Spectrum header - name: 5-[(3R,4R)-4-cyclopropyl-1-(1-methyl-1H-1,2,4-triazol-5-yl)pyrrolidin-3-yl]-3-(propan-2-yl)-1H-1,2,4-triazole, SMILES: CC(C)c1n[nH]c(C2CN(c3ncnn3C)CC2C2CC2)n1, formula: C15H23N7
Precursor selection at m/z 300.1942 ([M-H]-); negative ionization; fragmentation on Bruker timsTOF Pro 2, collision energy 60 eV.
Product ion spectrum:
high [over 30%]: 174.1040 [C10H12N3-] | mid [5 to 30%]: 108.0571 [C5H6N3-]; 123.0810 [C6H9N3-]; 133.0511 [C6H5N4-]; 136.0877 [C7H10N3-]; 172.0886 [C10H10N3-] | low [up to 5%]: 107.0491 [C5H5N3-]; 120.0576 [C6H6N3-]; 133.0669; 175.1118 [C10H13N3-]; 188.1176
